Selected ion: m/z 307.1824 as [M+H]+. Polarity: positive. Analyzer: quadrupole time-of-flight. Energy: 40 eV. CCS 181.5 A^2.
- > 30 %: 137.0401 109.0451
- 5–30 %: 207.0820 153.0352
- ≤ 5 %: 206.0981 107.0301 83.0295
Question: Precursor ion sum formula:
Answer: C17H24FN2O2+
Question: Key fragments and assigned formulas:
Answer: 207.0820 C12H12FO2+, 153.0352 C8H6FO2+, 137.0401 C8H6FO+, 109.0451 C7H6F+
Question: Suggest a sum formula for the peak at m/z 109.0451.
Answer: C7H6F+
Question: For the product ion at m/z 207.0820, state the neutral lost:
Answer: C5H12N2
Question: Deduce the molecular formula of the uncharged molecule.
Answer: C17H23FN2O2
Question: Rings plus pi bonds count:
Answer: 7
Question: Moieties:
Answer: amide; primary amine; benzene ring; pyrrolidine; aryl fluoride
Question: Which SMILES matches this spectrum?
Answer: NCC1CCN(C(=O)c2ccc(F)c(COCC3CC3)c2)C1
